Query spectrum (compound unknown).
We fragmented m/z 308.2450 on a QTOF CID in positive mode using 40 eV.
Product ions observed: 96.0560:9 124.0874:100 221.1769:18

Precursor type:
[M+H]+
Candidate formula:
C16H29N5O
2D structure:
CCn1nc(C)c(CN2CCCCC2CN2CCOCC2)n1
Compound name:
4-({1-[(2-ethyl-5-methyl-2H-1,2,3-triazol-4-yl)methyl]piperidin-2-yl}methyl)morpholine
